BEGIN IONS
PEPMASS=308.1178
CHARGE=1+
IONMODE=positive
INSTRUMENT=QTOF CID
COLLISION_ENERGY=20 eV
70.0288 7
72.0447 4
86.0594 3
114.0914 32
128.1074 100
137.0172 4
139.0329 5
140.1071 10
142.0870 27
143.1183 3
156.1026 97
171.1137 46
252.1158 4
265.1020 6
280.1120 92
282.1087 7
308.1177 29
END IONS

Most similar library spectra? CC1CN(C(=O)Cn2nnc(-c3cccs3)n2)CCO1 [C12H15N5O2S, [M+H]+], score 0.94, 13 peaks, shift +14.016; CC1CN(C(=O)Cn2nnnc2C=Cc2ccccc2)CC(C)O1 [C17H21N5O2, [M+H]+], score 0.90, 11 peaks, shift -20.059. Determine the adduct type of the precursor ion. [M+H]+. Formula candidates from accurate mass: C13H17N5O2S (+0.7 ppm), C8H20F3N5S2 (-2.3 ppm), C11H19FN3O4P (+2.6 ppm), C7H20Cl2FN7O (+4.8 ppm), C7H17ClF3N7O (-9.8 ppm); 40 CHNOPSFCl formulas within 10 ppm. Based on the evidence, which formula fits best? C13H17N5O2S. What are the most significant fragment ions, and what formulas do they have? 156.1026 C8H14NO2+; 142.0870 C7H12NO2+; 140.1071 C8H14NO+; 128.1074 C7H14NO+; 114.0914 C6H12NO+; 86.0594 C4H8NO+; 72.0447 C3H6NO+; 70.0288 C3H4NO+. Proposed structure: CCC1CN(C(=O)Cn2nnc(-c3cccs3)n2)CCO1.
